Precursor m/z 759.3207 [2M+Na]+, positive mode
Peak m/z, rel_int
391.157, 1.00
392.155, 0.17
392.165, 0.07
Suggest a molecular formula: C20H24N4OS. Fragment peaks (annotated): 391.157 C20H24N4NaOS+. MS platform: Bruker timsTOF Pro 2. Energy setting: 20/40/60 eV combined. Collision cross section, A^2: 257.8.
